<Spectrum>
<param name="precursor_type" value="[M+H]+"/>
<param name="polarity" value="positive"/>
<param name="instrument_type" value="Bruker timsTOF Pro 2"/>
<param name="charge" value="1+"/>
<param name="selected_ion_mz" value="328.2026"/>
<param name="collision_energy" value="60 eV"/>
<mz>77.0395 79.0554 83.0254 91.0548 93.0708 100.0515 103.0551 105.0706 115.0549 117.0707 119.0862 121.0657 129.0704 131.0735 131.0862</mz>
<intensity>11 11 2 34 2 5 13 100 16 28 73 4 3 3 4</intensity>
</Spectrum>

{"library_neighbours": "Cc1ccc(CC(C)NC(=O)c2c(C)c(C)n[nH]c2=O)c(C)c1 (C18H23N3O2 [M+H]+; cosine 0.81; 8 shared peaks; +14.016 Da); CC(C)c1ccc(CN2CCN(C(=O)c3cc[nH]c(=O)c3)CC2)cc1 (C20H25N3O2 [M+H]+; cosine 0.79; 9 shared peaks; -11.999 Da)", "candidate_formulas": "C14H28F3N3S (-0.9 ppm), C19H25N3O2 (+2.0 ppm), C17H24F3N3 (+9.4 ppm); 27 CHNOPSFCl formulas within 10 ppm", "formula": "C19H25N3O2", "fragments": "119.0862 C9H11+, 117.0707 C9H9+, 105.0706 C8H9+, 103.0551 C8H7+, 91.0548 C7H7+", "groups": "amide, benzene ring", "smiles": "C1(NC(=O)Cc2noc(CCc3cccc(C)c3)n2)CCCCC1"}
